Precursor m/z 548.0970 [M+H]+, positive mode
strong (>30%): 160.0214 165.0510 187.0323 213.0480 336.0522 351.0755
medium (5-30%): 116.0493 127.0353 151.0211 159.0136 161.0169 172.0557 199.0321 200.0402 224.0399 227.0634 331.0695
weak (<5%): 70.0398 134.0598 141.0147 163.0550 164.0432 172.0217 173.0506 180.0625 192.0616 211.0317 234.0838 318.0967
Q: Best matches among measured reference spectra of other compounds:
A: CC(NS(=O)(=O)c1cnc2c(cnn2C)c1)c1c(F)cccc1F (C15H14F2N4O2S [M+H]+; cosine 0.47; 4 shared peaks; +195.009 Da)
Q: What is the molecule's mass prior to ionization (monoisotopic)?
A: 547.0891
Q: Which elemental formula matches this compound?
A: C23H20F2N5O5PS
Q: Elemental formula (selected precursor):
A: C23H21F2N5O5PS+
Q: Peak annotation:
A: 213.0480 C12H9N2S+, 187.0323 C10H7N2S+, 160.0214 C9H6NS+
Q: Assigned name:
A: Fosravuconazole
Q: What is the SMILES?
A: CC(c1nc(-c2ccc(C#N)cc2)cs1)C(Cn1cncn1)(OCOP(=O)(O)O)c1ccc(F)cc1F
Q: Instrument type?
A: Orbitrap ID-X
Q: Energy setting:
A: 60% (normalized)
